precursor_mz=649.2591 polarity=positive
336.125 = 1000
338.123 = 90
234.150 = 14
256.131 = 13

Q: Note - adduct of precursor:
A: [2M+Na]+
Q: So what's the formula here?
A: C15H23NO4S
Q: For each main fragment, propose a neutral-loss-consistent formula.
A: 336.125 C15H23NNaO4S+
Q: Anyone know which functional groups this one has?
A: amide, sulfone, furan
Q: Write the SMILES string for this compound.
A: Cc1cc(C)c(C(=O)N(C)C2CCCCC2S(C)(=O)=O)o1
Q: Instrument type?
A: Bruker timsTOF Pro 2
Q: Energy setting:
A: 40 eV
Q: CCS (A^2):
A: 246.1
